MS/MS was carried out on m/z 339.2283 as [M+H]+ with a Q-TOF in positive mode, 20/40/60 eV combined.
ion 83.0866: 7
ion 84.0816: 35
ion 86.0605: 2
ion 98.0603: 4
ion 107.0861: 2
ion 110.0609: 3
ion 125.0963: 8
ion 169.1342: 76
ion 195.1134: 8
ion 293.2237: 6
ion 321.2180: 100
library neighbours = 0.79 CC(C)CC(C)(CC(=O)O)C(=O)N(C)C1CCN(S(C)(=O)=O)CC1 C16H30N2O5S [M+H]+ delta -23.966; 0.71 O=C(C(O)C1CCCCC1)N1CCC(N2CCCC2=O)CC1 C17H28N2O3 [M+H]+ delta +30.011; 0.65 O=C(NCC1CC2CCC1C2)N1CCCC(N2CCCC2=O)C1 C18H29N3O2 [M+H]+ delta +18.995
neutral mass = 338.2206
candidate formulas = C18H36ClFS (0.0 ppm), C18H30N2O4 (+1.4 ppm), C16H35O5P (-3.5 ppm); 24 CHNOPSFCl formulas within 10 ppm
formula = C18H30N2O4
neutral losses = H2O (water) to 321.2180
smiles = CC(C)CC(C)(CC(=O)O)C(=O)N1CCCC(N2CCCC2=O)C1
